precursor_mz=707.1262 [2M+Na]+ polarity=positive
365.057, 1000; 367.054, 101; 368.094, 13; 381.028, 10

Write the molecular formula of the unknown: C17H14N2O4S
Which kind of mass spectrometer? Bruker timsTOF Pro 2
Which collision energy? stepped 20/40/60 eV
CCS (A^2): 248.0
